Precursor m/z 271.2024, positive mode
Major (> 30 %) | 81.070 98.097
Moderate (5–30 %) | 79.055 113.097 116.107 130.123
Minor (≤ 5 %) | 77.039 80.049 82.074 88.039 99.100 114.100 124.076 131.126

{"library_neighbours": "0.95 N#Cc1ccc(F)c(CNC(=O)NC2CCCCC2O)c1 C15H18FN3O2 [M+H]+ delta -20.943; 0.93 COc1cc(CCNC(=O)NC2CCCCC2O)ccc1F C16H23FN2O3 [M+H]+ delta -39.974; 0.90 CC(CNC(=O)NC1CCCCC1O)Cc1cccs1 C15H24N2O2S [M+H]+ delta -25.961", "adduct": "[M+H]+", "neutral_mass": "270.1943", "candidate_formulas": "C14H26N2O3 (+2.9 ppm), C12H23FN6 (-6.3 ppm), C7H23FN8O2 (+8.6 ppm); 4 CHNOPSFCl formulas within 10 ppm", "formula": "C14H26N2O3", "fragments": "113.097 C7H13O+, 98.097 C6H12N+, 81.070 C6H9+", "name": "3-[(3-hydroxycyclopentyl)methyl]-1-(3-methoxycyclohexyl)urea", "smiles": "COC1CCCC(NC(=O)NCC2CCC(O)C2)C1", "instrument": "Bruker timsTOF Pro 2", "collision_energy": "40 eV", "ccs": "165.8"}
